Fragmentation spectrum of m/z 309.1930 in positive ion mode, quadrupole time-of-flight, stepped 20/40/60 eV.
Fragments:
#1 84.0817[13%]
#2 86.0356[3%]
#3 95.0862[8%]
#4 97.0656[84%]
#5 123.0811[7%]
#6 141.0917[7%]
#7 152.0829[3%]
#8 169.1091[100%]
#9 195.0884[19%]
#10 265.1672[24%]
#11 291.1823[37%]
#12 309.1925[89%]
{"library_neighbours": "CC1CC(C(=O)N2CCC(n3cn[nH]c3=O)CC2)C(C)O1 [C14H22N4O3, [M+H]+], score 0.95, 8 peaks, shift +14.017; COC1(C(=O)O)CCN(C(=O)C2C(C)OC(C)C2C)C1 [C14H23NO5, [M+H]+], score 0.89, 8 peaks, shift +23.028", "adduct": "[M+H]+", "candidate_formulas": "C13H29N2O4P (-2.5 ppm), C15H24N4O3 (+2.9 ppm), C13H26F2N4S (+3.6 ppm), C15H32O2S2 (+4.4 ppm); 14 CHNOPSFCl formulas within 10 ppm", "formula": "C15H24N4O3", "fragments": "291.1823 C15H23N4O2+; 265.1672 C13H21N4O2+; 195.0884 C8H11N4O2+; 169.1091 C7H13N4O+; 123.0811 C8H11O+; 97.0656 C6H9O+; 95.0862 C7H11+; 84.0817 C5H10N+", "smiles": "CC1OC(C)C(C(=O)N2CCC(n3cn[nH]c3=O)CC2)C1C"}
